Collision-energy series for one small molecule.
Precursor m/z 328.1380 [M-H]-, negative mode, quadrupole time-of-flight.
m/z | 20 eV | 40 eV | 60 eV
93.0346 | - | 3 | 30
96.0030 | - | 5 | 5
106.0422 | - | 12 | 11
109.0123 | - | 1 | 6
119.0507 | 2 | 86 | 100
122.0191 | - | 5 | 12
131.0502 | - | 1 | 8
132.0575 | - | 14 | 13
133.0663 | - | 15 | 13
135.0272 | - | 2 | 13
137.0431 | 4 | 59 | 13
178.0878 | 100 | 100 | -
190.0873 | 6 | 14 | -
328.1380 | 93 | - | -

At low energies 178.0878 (C10H12NO2-) dominates the spectrum; 119.0507 (C8H7O-) does so at high energies.
Formula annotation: C19H23NO2S. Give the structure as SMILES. c1cc(O)ccc1CCCC(=O)N1CCCC1c1ccc(C)s1.
